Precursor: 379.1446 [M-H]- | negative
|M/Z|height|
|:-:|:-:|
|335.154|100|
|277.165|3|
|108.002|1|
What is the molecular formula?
C17H24N4O4S
Formula, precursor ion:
C17H23N4O4S-
Can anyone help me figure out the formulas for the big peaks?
335.154 C16H23N4O2S-
Structure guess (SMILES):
CC(NC(=O)C1CCCN(C(=O)N2CCCC2)C1)c1ncc(C(=O)O)s1
Instrument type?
Bruker timsTOF Pro 2
Collision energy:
stepped 20/40/60 eV
CCS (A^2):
211.7
